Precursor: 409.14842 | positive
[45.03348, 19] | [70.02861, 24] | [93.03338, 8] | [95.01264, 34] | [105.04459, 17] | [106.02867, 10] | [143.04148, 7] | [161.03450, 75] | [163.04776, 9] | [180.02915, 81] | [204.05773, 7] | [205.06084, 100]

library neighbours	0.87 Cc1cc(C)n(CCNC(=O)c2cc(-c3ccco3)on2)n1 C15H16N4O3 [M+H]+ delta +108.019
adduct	[M+H]+
neutral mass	408.1409
formula	C19H19F3N4O3
fragments	205.06084 C10H9N2O3+, 163.04776 C6H6F3N2+, 161.03450 C8H5N2O2+, 143.04148 C6H5F2N2+, 106.02867 C6H4NO+, 93.03338 C6H5O+, 70.02861 C3H4NO+
smiles	O=C(c1cc(-c2ccco2)on1)N(CCn1ccc(C(F)(F)F)n1)C1CCCC1
instrument	Orbitrap ID-X
collision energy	60% (normalized)
